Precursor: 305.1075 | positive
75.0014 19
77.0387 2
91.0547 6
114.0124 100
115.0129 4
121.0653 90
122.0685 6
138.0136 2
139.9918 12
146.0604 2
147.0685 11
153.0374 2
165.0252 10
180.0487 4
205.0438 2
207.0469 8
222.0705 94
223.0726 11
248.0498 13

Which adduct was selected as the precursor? [M+H]+. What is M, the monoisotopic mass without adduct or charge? 304.0994. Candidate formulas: C14H13F5N2 (+1.1 ppm), C14H16N4O2S (+2.7 ppm), C8H21ClN4O4S (+9.9 ppm); 51 CHNOPSFCl formulas within 10 ppm. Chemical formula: C14H16N4O2S. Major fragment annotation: 248.0498 C11H10N3O2S+, 222.0705 C10H12N3OS+, 139.9918 C4H2N3OS+, 121.0653 C8H9O+, 114.0124 C3H4N3S+, 91.0547 C7H7+. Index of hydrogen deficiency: 9. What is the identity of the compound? 1-{5-[(3-methoxyphenyl)methyl]-1,3,4-thiadiazol-2-yl}-3-(prop-2-en-1-yl)urea. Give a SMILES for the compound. C=CCNC(=O)Nc1nnc(Cc2cccc(OC)c2)s1. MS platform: Bruker timsTOF Pro 2. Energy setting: 40 eV. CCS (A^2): 174.6.
